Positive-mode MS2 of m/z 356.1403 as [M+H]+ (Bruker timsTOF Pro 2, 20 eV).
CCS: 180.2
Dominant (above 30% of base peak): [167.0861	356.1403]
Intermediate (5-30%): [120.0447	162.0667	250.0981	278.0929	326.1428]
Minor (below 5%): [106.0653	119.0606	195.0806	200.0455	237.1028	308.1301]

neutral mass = 355.1321
precursor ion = C22H18N3O2+
fragments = 250.0981 C15H12N3O+, 167.0861 C13H11+, 162.0667 C8H8N3O+
formula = C22H17N3O2
rdbe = 16
groups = amide; benzene ring
name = 2,2-diphenyl-N-(4-phenyl-1,2,5-oxadiazol-3-yl)acetamide
smiles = O=C(Nc1nonc1-c1ccccc1)C(c1ccccc1)c1ccccc1
